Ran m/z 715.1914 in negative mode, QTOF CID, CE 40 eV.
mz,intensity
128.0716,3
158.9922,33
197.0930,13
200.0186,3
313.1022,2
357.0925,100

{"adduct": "[2M-H]-", "formula": "C15H19FN2O5S", "rdbe": "7", "smiles": "CC(NS(=O)(=O)c1ccc(F)cc1)C(=O)NC1(C(=O)O)CCCC1", "name": "1-[2-(4-fluorobenzenesulfonamido)propanamido]cyclopentane-1-carboxylic acid"}
